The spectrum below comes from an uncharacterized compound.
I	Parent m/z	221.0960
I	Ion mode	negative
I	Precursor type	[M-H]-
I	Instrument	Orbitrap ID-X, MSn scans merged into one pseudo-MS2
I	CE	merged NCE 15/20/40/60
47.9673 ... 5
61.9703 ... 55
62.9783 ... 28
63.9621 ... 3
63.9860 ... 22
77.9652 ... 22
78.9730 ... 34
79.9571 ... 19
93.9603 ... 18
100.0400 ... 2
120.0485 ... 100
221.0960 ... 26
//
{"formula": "C8H18N2O3S", "class": "Organic acids and derivatives > Carboxylic acids and derivatives > Amino acids, peptides, and analogues", "smiles": "C(N)(CCS(=N)(=O)CCCC)C(=O)O"}
